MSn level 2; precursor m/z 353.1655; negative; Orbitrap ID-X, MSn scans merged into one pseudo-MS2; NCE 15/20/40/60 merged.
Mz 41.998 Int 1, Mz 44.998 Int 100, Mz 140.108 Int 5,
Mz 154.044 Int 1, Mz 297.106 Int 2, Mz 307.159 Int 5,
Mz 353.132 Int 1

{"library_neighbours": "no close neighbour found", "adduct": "[M+HCOO]-", "candidate_formulas": "C15H24N4OS (+0.7 ppm), C13H26FN2O3P (+2.6 ppm), C13H29N2O2PS (-4.7 ppm); 10 CHNOPSFCl formulas within 5 ppm", "formula": "C15H24N4OS", "groups": "amide, thioether, pyrrolidine, pyrimidine", "smiles": "CSc1nc(C)cc(N2CCC(C(=O)NC(C)(C)C)C2)n1"}
